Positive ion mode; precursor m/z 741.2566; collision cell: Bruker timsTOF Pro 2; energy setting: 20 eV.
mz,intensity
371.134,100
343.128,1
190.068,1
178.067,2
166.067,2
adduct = [2M+H]+
fragments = 371.134 C19H20FN4OS+
formula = C19H19FN4OS
rdbe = 12
smiles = Cc1cc(F)ccc1-n1cc(C(=O)N2CCC(c3ccsc3)CC2)nn1
name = 1-[1-(4-fluoro-2-methylphenyl)-1H-1,2,3-triazole-4-carbonyl]-4-(thiophen-3-yl)piperidine
